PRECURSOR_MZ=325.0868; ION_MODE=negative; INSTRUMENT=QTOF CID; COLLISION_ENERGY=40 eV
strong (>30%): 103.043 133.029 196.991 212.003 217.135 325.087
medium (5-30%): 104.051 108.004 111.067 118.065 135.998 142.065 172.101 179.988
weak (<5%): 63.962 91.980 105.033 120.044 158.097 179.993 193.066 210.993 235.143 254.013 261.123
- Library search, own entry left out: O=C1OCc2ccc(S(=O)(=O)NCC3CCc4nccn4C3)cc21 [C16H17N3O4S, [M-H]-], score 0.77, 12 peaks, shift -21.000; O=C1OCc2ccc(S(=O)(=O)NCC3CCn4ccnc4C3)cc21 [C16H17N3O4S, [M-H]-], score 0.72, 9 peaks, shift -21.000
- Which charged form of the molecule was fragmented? [M-H]-
- Elemental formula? C14H18N2O5S
- What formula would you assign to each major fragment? 254.013 C10H8NO5S-; 212.003 C8H6NO4S-; 196.991 C8H5O4S-; 179.988 C8H4O3S-; 135.998 C7H4OS-; 133.029 C8H5O2-; 111.067 C6H9NO-; 108.004 C6H4S-
- How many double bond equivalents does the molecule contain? 7
- Report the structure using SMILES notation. CN1CCOC(CNS(=O)(=O)c2ccc3c(c2)C(=O)OC3)C1
